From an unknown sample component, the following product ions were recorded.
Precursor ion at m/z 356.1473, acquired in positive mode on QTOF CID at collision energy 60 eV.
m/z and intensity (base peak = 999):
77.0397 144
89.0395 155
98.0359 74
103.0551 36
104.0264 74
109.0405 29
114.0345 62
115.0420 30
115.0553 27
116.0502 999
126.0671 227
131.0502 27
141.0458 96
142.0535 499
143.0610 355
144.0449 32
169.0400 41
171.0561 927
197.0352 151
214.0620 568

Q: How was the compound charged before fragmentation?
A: [M+H]+
Q: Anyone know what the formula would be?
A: C16H17N7O3
Q: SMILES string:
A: NC(=O)c1cc(C(=O)NCCCc2nc(=O)[nH][nH]2)nn1-c1ccccc1
